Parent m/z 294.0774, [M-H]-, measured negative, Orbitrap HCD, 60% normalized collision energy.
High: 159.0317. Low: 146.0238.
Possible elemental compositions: C17H13NO4 (+0.7 ppm), C9H17N3O6S (+2.9 ppm), C12H14ClN5O2 (+3.6 ppm); 17 CHNOPSFCl formulas within 5 ppm. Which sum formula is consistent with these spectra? C17H13NO4. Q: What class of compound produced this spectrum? Carboxylic acids and derivatives. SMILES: O=C(O)C(Cc1ccccc1)N1C(=O)c2ccccc2C1=O.
